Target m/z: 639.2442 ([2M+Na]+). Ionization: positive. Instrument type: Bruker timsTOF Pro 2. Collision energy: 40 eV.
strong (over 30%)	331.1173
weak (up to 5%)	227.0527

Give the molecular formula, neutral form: C17H16N4O2
Which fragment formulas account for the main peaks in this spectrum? 331.1173 C17H16N4NaO2+
